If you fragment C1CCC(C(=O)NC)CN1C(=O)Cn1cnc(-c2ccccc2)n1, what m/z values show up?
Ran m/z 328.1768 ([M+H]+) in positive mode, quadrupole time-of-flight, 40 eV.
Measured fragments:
strong (30-100%): 152.071	155.119	112.076	84.081	94.066	186.067 | medium (5-30%): 131.061	110.061
Ion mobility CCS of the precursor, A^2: 181.9
